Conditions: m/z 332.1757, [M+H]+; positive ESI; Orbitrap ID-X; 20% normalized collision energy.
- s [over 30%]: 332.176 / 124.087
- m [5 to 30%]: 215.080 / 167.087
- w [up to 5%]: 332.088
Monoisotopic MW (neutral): 331.1685. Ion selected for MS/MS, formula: C21H22N3O+. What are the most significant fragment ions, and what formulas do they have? 124.087 C6H10N3+. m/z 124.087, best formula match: C6H10N3+. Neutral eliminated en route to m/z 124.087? C15H12O. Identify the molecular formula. C21H21N3O. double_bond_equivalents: 13. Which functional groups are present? amide; benzene ring; pyrimidine. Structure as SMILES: c1(C)cc(C)nc(NC(=O)CC(c2ccccc2)c2ccccc2)n1. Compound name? N-(4,6-dimethylpyrimidin-2-yl)-3,3-diphenylpropanamide.
